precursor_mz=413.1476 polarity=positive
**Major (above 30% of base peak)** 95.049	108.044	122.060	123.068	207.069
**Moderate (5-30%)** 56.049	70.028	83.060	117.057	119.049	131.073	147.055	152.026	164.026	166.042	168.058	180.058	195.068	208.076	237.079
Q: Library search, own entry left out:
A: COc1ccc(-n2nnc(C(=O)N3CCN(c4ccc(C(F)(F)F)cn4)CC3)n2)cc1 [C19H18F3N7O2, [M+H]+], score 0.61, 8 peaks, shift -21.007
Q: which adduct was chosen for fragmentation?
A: [M+H]+
Q: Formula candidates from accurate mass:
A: C28H22ClF (+2.2 ppm), C20H21ClN6O2 (-2.7 ppm), C17H24N4O6S (-3.2 ppm), C14H25ClF4N2O5 (+3.7 ppm); 92 CHNOPSFCl formulas within 5 ppm
Q: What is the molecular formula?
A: C20H21ClN6O2
Q: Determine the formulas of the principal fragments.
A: 207.069 C11H12ClN2+; 95.049 C6H7O+; 56.049 C3H6N+
Q: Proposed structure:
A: COc1ccc(-n2nnc(C(=O)N3CCN(c4cc(Cl)ccc4C)CC3)n2)cc1
Q: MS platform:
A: Orbitrap ID-X
Q: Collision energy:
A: 60% (normalized)
